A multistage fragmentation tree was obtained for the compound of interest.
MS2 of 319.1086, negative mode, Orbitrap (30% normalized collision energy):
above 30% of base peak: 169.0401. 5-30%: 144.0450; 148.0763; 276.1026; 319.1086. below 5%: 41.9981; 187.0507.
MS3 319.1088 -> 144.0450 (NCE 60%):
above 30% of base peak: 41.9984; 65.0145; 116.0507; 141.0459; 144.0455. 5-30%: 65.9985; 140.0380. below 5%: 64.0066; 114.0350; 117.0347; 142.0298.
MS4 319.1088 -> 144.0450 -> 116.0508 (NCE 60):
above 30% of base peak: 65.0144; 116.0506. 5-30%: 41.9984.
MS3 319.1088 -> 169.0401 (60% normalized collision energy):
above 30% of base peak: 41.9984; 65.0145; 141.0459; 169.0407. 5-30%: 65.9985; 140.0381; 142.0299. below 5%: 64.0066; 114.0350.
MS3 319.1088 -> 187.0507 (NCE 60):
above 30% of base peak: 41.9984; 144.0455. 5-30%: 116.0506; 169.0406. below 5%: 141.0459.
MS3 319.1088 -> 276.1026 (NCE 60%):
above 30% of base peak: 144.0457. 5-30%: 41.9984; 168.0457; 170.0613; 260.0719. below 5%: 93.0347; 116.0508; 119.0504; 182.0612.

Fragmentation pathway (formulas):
C19H15N2O3- -(C10H9NO2)-> C9H6NO- -(CO)-> C8H6N-
C19H15N2O3- -(C9H10O2)-> C10H5N2O-
C19H15N2O3- -(C9H8O)-> C10H7N2O2-
C19H15N2O3- -(CHNO)-> C18H14NO2-
1. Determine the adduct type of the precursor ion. [M-H]-
2. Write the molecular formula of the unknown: C19H16N2O3
3. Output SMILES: CC1Oc2ccccc2C1NC(=O)c1c[nH]c(=O)c2ccccc12
